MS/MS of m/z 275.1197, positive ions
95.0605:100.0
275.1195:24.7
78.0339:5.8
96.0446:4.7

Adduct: [M+H]+
Neutral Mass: 274.1118
Candidate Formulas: C9H21Cl2FN4 (-1.1 ppm), C15H15FN2O2 (+2.4 ppm), C13H20FO3P (-3.6 ppm), C8H12F2N8O (+8.1 ppm); 25 CHNOPSFCl formulas within 10 ppm
Formula: C15H15FN2O2
Precursor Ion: C15H16FN2O2+
Fragments: 95.0605 C5H7N2+, 78.0339 C5H4N+
Rdbe: 9
Smiles: c1(OCCCC(=O)Nc2ccncc2)ccccc1F
Instrument: Bruker timsTOF Pro 2
Collision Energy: 20/40/60 eV combined
Ccs: 162.6
